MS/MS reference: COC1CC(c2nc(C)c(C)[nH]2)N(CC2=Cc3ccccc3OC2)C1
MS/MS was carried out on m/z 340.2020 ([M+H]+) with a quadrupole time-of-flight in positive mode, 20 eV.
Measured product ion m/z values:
ions = {
    97.0764: 55,
    145.0653: 1000,
    194.1291: 29,
    208.1442: 23,
    241.1339: 77,
    244.1334: 48,
    340.2021: 328
}
CCS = 177.8
